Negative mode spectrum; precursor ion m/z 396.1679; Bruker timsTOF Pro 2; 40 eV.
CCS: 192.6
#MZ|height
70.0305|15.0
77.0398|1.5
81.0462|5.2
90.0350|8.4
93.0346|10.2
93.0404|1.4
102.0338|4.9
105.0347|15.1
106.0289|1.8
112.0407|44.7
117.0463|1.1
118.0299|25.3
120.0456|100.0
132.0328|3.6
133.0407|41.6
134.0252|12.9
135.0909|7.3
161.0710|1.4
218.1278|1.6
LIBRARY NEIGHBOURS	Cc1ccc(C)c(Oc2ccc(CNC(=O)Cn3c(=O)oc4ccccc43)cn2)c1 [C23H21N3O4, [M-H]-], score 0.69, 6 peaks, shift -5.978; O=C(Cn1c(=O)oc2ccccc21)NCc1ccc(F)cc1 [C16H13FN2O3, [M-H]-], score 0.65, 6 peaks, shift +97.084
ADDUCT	[M-H]-
CANDIDATE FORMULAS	C20H23N5O4 (+0.4 ppm), C15H29F2N5OS2 (-7.5 ppm), C11H26F3N5O7 (-8.2 ppm); 87 CHNOPSFCl formulas within 10 ppm
FORMULA	C20H23N5O4
GROUPS	amide; lactam; nitro; benzene ring; pyrazole
SMILES	Cn1nccc1C1C(C(=O)NCc2ccccc2[N+](=O)[O-])CCC(=O)N1C1CC1
